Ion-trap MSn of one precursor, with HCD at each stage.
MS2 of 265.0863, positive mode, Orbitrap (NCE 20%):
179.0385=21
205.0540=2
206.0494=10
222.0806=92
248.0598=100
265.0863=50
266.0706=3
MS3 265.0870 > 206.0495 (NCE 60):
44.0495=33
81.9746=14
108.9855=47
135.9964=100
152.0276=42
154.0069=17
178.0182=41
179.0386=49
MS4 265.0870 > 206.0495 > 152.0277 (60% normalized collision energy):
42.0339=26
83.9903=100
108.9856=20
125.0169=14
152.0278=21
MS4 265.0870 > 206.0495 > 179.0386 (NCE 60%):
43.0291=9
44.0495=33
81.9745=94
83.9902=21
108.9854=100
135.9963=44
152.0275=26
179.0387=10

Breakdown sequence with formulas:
C10H13N6OS+ -(C2H5NO)-> C8H8N5S+ -(C2H2N2)-> C6H6N3S+
C10H13N6OS+ -(C2H5NO)-> C8H8N5S+ -(CHN)-> C7H7N4S+
What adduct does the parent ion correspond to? [M+H]+. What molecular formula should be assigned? C10H12N6OS. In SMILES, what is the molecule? NC(=O)N1CCN(c2ncnc3scnc23)CC1.
